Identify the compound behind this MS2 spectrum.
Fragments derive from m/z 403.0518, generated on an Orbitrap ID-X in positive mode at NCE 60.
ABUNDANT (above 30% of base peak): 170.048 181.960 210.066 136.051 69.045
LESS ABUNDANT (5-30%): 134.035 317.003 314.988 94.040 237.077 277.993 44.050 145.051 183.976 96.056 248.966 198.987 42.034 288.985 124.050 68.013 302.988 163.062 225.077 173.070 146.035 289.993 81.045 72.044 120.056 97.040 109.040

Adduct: [M+H]+
Formula: C16H15BrN6O2
Smiles: CNC(=O)Cn1cc(Nc2cc(Oc3ccccc3Br)ncn2)cn1
Name: 2-(4-{[6-(2-bromophenoxy)pyrimidin-4-yl]amino}-1H-pyrazol-1-yl)-N-methylacetamide
